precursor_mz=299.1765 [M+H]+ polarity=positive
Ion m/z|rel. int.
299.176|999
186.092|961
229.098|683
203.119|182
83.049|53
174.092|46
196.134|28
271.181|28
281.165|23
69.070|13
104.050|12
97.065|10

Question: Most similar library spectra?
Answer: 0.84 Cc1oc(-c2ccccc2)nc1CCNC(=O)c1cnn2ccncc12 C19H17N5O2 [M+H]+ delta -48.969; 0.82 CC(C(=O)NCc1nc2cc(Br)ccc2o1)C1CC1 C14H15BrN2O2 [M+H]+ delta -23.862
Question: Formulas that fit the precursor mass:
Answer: C18H22N2O2 (+3.7 ppm), C13H23ClN6 (+6.5 ppm), C13H22F4N2O (+8.0 ppm), C11H19FN8O (+8.8 ppm); 25 CHNOPSFCl formulas within 10 ppm
Question: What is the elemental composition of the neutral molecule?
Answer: C18H22N2O2
Question: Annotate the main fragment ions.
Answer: 229.098 C13H13N2O2+; 203.119 C12H15N2O+; 186.092 C12H12NO+; 174.092 C11H12NO+; 83.049 C5H7O+
Question: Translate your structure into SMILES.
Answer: Cc1oc(-c2ccccc2)nc1CCNC(=O)C(C)C1CC1
Question: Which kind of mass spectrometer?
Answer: Bruker timsTOF Pro 2
Question: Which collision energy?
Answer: 20 eV
Question: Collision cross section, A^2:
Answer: 173.4
